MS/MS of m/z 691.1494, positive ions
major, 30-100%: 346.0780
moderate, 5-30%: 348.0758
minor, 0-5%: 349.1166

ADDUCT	[2M+H]+
FORMULA	C14H19NO5S2
PRECURSOR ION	C28H39N2O10S4+
INSTRUMENT	Bruker timsTOF Pro 2
COLLISION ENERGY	20 eV
CCS	241.3
